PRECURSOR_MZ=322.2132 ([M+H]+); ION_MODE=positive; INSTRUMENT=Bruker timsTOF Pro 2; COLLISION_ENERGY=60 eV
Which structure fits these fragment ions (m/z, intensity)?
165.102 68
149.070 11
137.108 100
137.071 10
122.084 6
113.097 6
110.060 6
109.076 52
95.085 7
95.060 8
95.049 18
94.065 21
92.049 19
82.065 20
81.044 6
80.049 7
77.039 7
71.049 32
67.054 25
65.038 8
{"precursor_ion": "C17H28N3O3+", "fragments": "165.102 C9H13N2O+; 137.108 C8H13N2+; 109.076 C6H9N2+; 94.065 C6H8N+; 92.049 C6H6N+; 82.065 C5H8N+; 71.049 C4H7O+; 67.054 C5H7+", "formula": "C17H27N3O3", "rdbe": "6", "groups": "amide", "smiles": "CCc1n[nH]c(=O)c(CNC(=O)C2CCCOC2CC)c1CC"}
